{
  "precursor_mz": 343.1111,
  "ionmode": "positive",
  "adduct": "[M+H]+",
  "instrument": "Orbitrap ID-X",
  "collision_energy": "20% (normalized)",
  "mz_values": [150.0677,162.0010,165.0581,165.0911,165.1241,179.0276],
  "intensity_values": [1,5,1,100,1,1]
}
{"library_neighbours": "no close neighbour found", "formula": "C18H18N2O3S", "fragments": "165.0911 C10H13O2+, 162.0010 C8H4NOS+", "smiles": "COc1ccc(C(C)NC(=O)c2ccc3ncsc3c2)cc1OC"}
